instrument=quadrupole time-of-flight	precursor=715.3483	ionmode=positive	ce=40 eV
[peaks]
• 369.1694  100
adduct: [2M+Na]+
formula: C21H22N4O
